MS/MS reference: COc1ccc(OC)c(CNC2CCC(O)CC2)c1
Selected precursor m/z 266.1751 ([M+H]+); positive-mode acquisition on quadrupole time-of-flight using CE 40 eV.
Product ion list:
(77.0390,15) [C6H5+]
(78.0466,4) [C6H6+]
(91.0548,36) [C7H7+]
(106.0421,5) [C7H6O+]
(108.0574,3) [C7H8O+]
(121.0656,100) [C8H9O+]
(123.0815,10) [C8H11O+]
(151.0761,24) [C9H11O2+]
